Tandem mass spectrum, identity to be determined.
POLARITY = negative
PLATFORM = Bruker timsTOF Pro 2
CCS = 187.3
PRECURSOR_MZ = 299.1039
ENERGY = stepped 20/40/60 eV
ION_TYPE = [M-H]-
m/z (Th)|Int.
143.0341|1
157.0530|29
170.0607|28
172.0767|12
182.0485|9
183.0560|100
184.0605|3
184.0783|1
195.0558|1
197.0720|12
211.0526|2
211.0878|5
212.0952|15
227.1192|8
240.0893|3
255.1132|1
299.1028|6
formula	C16H16N2O4
smiles	COc1ccc2nc(C(=O)N(CC(=O)O)C3CC3)ccc2c1
